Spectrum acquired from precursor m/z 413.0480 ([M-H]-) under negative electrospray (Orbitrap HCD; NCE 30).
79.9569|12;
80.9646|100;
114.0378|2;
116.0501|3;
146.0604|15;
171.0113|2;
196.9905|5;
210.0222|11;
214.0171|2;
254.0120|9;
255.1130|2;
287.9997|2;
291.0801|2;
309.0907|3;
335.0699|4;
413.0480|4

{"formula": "C16H18N2O7S2", "class": "Carboxylic acids and derivatives / Amino acids, peptides, and analogues", "name": "Sulbenicillin", "smiles": "CC1(C)SC2C(NC(=O)C(c3ccccc3)S(=O)(=O)O)C(=O)N2C1C(=O)O"}
